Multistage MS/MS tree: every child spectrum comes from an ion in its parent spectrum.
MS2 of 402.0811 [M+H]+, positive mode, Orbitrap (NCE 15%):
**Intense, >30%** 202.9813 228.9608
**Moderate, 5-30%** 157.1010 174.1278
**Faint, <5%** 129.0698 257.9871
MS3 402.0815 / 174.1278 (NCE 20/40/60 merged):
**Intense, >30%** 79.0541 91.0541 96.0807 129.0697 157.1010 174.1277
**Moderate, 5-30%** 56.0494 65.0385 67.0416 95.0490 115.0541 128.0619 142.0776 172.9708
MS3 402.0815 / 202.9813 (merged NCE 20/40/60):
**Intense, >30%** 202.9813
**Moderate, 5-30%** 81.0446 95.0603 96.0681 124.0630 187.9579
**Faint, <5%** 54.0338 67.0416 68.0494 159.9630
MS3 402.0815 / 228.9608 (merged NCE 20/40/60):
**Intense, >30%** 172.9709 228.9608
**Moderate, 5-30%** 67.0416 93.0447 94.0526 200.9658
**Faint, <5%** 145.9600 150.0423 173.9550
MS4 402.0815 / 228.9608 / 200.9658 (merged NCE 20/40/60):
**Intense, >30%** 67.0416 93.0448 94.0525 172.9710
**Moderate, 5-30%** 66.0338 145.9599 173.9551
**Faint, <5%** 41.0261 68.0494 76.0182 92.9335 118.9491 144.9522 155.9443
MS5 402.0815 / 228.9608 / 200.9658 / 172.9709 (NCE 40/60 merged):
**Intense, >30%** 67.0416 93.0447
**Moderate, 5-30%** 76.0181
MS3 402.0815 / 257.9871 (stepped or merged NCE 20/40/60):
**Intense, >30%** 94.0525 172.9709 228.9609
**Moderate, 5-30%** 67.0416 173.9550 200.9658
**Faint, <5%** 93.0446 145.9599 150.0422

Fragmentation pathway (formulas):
C19H21BrN3O2+, minus C7H5BrN2O2 gives C12H16N+
C19H21BrN3O2+, minus C13H13NO gives C6H8BrN2O+
C19H21BrN3O2+, minus C12H15N gives C7H6BrN2O2+, minus CO gives C6H6BrN2O+, minus CO gives C5H6BrN2+
C19H21BrN3O2+, minus C11H12 gives C8H9BrN3O2+
FORMULA	C19H20BrN3O2
SMILES	Cn1cc(Br)cc(NC(=O)N2CC3(CCC3)C2c2ccccc2)c1=O
